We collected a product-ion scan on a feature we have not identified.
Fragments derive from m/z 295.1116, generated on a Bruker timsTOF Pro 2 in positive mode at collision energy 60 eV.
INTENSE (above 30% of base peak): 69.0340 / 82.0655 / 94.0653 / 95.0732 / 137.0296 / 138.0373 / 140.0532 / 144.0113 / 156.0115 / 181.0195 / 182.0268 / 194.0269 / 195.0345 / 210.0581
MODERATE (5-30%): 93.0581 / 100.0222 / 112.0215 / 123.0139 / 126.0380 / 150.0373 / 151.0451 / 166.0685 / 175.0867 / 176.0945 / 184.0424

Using [M+H]+, the arithmetic 295.1116 - 1.0073 gives 294.1043 Da for M.
Filtering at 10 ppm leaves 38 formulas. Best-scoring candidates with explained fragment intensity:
C14H18N2O3S +1.7 ppm, 100%
C9H19ClN6OS +4.6 ppm, 89%
C15H11FN6 +4.8 ppm, 69%
C8H19N6O2PS +5.2 ppm, 93%
C11H16F2N2O5 +5.4 ppm, 89%
best_formula=C14H18N2O3S ppm_error=+1.7 rdbe=7
Main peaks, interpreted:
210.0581 C10H12NO2S+, loss of C4H7NO
195.0345 C9H9NO2S+, loss of C5H10NO
194.0269 C9H8NO2S+, loss of C5H11NO
182.0268 C8H8NO2S+, loss of C6H11NO
181.0195 C8H7NO2S+, loss of C6H12NO
144.0113 C5H6NO2S+, loss of C9H13NO
138.0373 C7H8NS+, loss of C7H11NO3
94.0653 C6H8N+, loss of C8H11NO3S
82.0655 C5H8N+, loss of C9H11NO3S
Substructures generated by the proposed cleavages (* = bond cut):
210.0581 *CCC(CC*)c1nc(C)c(C(=O)O)s1
144.0113 *c1nc(C)c(C(=O)O)s1
82.0655 *C1CCN(*)CC1
So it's c1(C(=O)O)sc(C2CCN(C(=O)C3CC3)CC2)nc1C, which fits C14H18N2O3S.
